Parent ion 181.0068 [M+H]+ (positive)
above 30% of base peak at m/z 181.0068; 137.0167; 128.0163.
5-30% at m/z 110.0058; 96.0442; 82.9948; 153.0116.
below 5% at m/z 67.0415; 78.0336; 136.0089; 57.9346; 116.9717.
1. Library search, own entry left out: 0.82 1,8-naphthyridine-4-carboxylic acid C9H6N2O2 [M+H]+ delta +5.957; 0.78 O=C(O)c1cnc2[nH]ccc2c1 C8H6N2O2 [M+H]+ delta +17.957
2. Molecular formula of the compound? C7H4N2O2S
3. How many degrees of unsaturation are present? 7
4. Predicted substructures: carboxylic acid, pyridine, thiazole
5. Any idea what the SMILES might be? O=C(O)c1ccnc2ncsc12
6. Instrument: Orbitrap ID-X, MSn scans merged into one pseudo-MS2
7. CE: stepped or merged NCE 20/40/45/60
